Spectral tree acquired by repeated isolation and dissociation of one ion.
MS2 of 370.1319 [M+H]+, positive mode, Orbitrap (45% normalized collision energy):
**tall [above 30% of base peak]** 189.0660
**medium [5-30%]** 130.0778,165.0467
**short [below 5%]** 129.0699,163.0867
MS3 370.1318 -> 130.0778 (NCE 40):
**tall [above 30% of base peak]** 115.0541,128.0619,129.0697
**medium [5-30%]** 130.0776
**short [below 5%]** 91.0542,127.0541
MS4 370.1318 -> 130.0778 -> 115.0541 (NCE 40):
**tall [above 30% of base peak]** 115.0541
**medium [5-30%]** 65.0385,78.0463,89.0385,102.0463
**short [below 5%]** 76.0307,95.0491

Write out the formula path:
C20H21ClN3O2+ -(C10H11ClN3O2)-> C10H10+ -(CH3)-> C9H7+
- Molecular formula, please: C20H20ClN3O2
- SMILES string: O=C1NCCN1c1ccc(C(=O)N2CCCC2c2cccc(Cl)c2)cc1
